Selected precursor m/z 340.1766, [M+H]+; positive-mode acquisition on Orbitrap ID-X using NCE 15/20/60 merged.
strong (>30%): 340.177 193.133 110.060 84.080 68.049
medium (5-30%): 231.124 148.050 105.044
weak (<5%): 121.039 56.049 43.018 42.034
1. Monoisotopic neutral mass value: 339.1695
2. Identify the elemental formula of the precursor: C18H22N5O2+
3. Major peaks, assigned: 231.124 C12H15N4O+, 193.133 C11H17N2O+, 148.050 C7H6N3O+, 110.060 C6H8NO+, 105.044 C6H5N2+, 84.080 C5H10N+, 68.049 C4H6N+
4. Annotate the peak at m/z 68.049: C4H6N+
5. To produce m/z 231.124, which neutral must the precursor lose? C6H7NO
6. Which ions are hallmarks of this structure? 84.080 = tetrahydropyridinium (piperidine type)
7. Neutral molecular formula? C18H21N5O2
8. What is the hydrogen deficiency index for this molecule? 11
9. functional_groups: tertiary amine; pyridine; piperidine
10. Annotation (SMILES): n1oc(C)c(CN2CCCCC2c2nc(-c3cccnc3)no2)c1C
11. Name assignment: 3-(5-{1-[(3,5-DIMETHYL-1,2-OXAZOL-4-YL)METHYL]PIPERIDIN-2-YL}-1,2,4-OXADIAZOL-3-YL)PYRIDINE
